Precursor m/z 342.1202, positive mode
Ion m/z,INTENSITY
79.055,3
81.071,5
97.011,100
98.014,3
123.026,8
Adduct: [M+H]+
Formula: C16H23NO3S2
Smiles: CS(=O)(=O)C1CCN(C(=O)C2(c3cccs3)CCCCC2)C1
Name: 3-methanesulfonyl-1-[1-(thiophen-2-yl)cyclohexanecarbonyl]pyrrolidine
Instrument: Bruker timsTOF Pro 2
Collision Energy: 60 eV
Ccs: 173.2
